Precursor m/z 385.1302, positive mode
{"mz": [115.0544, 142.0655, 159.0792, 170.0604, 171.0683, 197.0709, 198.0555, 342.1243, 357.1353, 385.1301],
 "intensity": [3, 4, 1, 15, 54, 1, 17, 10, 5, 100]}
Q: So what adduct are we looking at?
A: [M+H]+
Q: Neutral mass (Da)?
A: 384.1222
Q: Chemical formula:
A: C22H16N4O3
Q: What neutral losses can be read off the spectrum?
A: CO (carbon monoxide) to 357.1353
Q: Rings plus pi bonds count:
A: 17
Q: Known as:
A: 4-(pyridin-4-yloxy)-N-[4-(pyrimidin-2-yloxy)phenyl]benzamide
Q: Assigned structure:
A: O=C(Nc1ccc(Oc2ncccn2)cc1)c1ccc(Oc2ccncc2)cc1
Q: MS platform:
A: Bruker timsTOF Pro 2
Q: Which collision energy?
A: 20/40/60 eV combined
Q: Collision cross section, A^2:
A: 209.8
